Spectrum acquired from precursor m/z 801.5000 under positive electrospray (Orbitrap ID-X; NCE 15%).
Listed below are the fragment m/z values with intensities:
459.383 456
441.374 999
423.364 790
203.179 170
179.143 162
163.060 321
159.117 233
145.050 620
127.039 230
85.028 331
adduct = [M+H]+
formula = C42H72O14
class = Steroids and steroid derivatives / Steroidal glycosides
smiles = CC(CCC(O)C(C)(C)O)C1CCC2(C)C3CC=C4C(CCC(OC5OC(COC6OC(CO)C(O)C(O)C6O)C(O)C(O)C5O)C4(C)C)C3(C)C(O)CC12C
name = Mogroside II-A2
